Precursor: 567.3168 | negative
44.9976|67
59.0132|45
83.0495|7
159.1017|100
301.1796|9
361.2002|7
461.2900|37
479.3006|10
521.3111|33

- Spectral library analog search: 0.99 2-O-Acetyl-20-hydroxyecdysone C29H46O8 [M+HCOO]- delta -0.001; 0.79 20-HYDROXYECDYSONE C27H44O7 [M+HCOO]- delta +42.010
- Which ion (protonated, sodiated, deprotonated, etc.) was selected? [M+HCOO]-
- Which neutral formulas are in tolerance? C29H46O8 (-1.3 ppm), C32H49Cl2F (-1.8 ppm), C21H38F4N10O (+3.8 ppm); 68 CHNOPSFCl formulas within 5 ppm
- Based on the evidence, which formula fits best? C29H46O8
- Identify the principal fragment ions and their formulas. 521.3111 C29H45O8-, 461.2900 C27H41O6-, 159.1017 C8H15O3-, 59.0132 C2H3O2-, 44.9976 CHO2-
- Resolved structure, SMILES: CC(=O)OC1CC2C(=O)C=C3C(CCC4(C)C(C(C)(O)C(O)CCC(C)(C)O)CCC34O)C2(C)CC1O
- So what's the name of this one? 3-O-Acetyl-20-hydroxyecdysone
- In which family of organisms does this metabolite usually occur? Asteraceae
- Instrument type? Orbitrap ID-X
- Which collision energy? 30% (normalized)
